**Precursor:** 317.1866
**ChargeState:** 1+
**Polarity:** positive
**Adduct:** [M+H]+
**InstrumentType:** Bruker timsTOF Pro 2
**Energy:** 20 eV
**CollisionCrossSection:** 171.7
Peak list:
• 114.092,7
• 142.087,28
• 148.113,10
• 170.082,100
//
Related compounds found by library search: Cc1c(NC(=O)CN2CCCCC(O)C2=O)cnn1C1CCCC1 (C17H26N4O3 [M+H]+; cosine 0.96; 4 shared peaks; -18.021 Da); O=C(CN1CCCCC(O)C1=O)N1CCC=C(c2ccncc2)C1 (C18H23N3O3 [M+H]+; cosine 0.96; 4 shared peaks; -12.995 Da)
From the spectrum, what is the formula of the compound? C18H24N2O3
Which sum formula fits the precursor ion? C18H25N2O3+
Contained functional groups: amide, lactam, alcohol, benzene ring
Structure, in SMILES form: c12ccccc1CN(C(=O)CN1CCCCC(O)C1=O)CCC2
